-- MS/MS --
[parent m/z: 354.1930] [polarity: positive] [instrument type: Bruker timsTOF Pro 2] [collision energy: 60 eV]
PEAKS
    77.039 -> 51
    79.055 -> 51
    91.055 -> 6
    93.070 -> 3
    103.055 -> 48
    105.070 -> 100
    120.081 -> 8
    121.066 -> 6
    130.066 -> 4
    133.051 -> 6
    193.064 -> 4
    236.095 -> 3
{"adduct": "[M+H]+", "formula": "C19H23N5O2", "smiles": "Cn1cc2c(NCc3cccc(COC4CCOCC4)c3)ncnc2n1"}
